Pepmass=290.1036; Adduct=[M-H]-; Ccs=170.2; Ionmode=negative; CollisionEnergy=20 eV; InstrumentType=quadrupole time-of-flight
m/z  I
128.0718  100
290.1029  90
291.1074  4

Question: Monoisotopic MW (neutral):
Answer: 291.1107
Question: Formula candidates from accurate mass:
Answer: C15H17NO5 (+0.7 ppm), C12H18FNO6 (-3.2 ppm), C8H14F5N5O (-3.3 ppm); 29 CHNOPSFCl formulas within 10 ppm
Question: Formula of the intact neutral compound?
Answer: C15H17NO5
Question: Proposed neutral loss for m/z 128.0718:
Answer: C9H6O3
Question: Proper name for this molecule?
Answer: (1R,3S)-3-[2-(1,3-dioxaindan-5-yl)acetamido]cyclopentane-1-carboxylic acid
Question: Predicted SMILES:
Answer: O=C(Cc1ccc2c(c1)OCO2)NC1CCC(C(=O)O)C1
